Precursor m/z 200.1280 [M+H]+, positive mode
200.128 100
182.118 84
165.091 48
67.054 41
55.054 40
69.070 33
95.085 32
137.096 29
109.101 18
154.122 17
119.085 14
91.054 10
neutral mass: 199.1208
formula: C10H17NO3
fragments: 182.118 C10H16NO2+, 165.091 C10H13O2+, 67.054 C5H7+
groups: carboxylic acid, lactam
name: 2-(2-methylpropyl)-6-oxopiperidine-4-carboxylic acid
smiles: C1(CC(C)C)CC(C(=O)O)CC(=O)N1
instrument: Orbitrap ID-X, MSn scans merged into one pseudo-MS2
collision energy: stepped or merged NCE 20/30/40/60
